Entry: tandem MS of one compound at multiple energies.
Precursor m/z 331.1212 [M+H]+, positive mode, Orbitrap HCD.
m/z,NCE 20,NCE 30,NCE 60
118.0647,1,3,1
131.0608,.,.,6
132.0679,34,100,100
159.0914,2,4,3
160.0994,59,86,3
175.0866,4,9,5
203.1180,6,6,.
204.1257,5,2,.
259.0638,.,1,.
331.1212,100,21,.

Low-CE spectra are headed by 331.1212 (C18H20ClN2O2+); high-CE spectra are headed by 132.0679 (C8H8N2+).
Question: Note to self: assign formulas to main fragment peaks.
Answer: 160.0994 C10H12N2+, 132.0679 C8H8N2+
Question: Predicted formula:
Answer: C18H19ClN2O2
Question: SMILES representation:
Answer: CCOCCn1c(COc2ccc(Cl)cc2)nc2ccccc21
